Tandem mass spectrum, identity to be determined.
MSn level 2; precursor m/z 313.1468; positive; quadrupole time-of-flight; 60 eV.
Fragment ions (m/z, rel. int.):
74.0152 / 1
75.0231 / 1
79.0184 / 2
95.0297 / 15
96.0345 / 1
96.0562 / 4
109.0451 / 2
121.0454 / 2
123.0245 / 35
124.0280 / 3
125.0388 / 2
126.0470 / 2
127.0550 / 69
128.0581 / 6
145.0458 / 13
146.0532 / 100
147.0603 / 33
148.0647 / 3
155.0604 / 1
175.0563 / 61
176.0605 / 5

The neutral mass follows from [M+H]+ as 313.1468 - 1.0073 = 312.1395 Da.
Elemental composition C17H17FN4O (+2.8 ppm, RDBE 11), picked from 35 formulas within 10 ppm.
Annotated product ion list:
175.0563 C11H8FO+, loss of C6H10N4
146.0532 C10H7F+, loss of C7H11N4O
145.0458 C10H6F+, loss of C7H12N4O
95.0297 C6H4F+, loss of C11H14N4O
Conclusion: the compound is Fc1ccc(-c2ccc(CNC3CCc4ncnn4C3)o2)cc1, formula C17H17FN4O.
